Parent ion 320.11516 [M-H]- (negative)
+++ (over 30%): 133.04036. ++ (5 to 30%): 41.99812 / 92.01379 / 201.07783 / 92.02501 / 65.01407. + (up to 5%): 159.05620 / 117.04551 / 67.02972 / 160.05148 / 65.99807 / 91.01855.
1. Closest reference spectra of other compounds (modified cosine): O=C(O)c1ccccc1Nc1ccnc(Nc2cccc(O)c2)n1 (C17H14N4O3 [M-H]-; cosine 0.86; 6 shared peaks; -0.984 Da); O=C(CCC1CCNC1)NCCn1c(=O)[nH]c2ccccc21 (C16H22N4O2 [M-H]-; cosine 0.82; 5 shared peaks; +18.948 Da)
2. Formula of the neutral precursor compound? C17H15N5O2
3. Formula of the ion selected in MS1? C17H14N5O2-
4. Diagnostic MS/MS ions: 41.99812 = cyanate
5. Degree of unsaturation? 13
6. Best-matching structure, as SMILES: n1ccc(Nc2ccccc2C(N)=O)nc1Nc1cccc(O)c1
7. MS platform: Orbitrap ID-X
8. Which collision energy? NCE 60%
